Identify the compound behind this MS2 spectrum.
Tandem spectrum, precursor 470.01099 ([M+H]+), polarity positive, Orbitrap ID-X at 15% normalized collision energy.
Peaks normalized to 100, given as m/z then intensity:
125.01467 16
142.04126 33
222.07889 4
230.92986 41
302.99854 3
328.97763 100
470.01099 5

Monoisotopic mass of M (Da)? 469.0054. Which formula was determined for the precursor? C18H18ClIN3O2+. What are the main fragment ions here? 328.97763 C11H10IN2O2+; 230.92986 C7H4IO+; 142.04126 C7H9ClN+. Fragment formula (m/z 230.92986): C7H4IO+. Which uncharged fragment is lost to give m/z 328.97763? C7H8ClN. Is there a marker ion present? 125.01467 = chlorobenzyl. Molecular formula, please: C18H17ClIN3O2. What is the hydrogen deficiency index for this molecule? 11. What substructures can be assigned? amide, benzene ring, aryl chloride. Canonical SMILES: N(N=C(C)CC(=O)NCc1ccc(Cl)cc1)C(=O)c1cccc(I)c1.
